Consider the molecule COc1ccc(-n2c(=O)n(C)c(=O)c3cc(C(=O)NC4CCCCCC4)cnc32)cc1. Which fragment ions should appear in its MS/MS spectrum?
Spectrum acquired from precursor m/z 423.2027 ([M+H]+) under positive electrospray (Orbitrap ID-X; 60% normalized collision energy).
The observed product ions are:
55.054 764 C4H7+
112.112 771 C7H14N+
215.081 520
225.065 827
227.080 512
253.060 999 C14H9N2O3+
255.075 630
270.087 620 C14H12N3O3+
